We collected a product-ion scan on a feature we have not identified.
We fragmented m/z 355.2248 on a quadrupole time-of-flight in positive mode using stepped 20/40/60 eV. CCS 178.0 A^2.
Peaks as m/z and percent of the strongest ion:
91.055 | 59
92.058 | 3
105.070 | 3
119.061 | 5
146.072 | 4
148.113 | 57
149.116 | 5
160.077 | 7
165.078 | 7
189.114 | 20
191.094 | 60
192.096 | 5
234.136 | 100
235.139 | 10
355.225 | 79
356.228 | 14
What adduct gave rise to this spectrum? [M+H]+
Write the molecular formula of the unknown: C19H26N6O
Canonical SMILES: CN(CCN1CCN(c2cncc(C(N)=O)n2)CC1)Cc1ccccc1
